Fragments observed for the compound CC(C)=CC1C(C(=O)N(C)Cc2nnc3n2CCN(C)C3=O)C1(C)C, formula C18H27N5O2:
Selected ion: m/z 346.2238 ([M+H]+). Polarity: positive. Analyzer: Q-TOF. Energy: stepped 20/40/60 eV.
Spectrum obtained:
Abundant	153.0779 [C6H9N4O+]	196.1201 [C8H14N5O+]	346.2255 [C18H28N5O2+]
Less abundant	81.0705 [C6H9+]	123.1173 [C9H15+]
Low abundance	79.0546 [C6H7+]	95.0859 [C7H11+]	109.0652 [C7H9O+]	151.1126 [C10H15O+]	165.0778 [C7H9N4O+]
CCS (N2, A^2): 190.9
